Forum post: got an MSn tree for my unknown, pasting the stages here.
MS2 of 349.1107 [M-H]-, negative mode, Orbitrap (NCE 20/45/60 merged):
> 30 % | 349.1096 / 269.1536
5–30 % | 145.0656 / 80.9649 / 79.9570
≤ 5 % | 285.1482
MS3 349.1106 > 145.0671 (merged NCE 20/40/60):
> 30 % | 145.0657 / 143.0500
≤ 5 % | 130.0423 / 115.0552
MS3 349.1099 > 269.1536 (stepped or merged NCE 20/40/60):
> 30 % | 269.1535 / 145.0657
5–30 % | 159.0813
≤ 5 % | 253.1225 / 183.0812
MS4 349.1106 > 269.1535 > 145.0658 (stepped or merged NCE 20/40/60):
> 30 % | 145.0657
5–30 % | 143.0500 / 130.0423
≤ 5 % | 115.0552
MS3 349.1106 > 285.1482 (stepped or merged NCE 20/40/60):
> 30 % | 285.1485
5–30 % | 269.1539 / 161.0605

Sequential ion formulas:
C18H21O5S- -(O3S)-> C18H21O2- -(C8H12O)-> C10H9O-
FORMULA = C18H22O5S
CLASS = Lipids and lipid-like molecules > Steroids and steroid derivatives > Sulfated steroids
NP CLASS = Terpenoids > Steroids
SMILES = CC12CCC3c4ccc(OS(=O)(=O)O)cc4CCC3C1CCC2=O
NAME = Estrone sulfate
MAIN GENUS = Homo
